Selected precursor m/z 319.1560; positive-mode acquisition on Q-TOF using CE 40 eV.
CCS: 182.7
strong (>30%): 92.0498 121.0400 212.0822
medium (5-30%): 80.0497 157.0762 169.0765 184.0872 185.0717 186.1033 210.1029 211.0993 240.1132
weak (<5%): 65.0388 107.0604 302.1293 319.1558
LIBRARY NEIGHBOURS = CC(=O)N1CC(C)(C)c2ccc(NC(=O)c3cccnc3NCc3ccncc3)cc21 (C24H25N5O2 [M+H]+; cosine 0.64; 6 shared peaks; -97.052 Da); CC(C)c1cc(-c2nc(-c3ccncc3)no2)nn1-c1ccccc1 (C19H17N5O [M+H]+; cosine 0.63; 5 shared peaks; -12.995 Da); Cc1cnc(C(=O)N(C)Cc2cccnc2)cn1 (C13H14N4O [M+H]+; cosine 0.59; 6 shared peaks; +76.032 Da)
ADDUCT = [M+H]+
FORMULA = C19H18N4O
FRAGMENTS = 212.0822 C12H10N3O+, 211.0993 C12H11N4+, 210.1029 C13H12N3+, 184.0872 C11H10N3+, 169.0765 C11H9N2+, 121.0400 C6H5N2O+, 92.0498 C6H6N+, 80.0497 C5H6N+
GROUPS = amide; benzene ring; pyridine
SMILES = c1cc(NC(=O)c2ccc(NCc3ccccn3)nc2)ccc1C
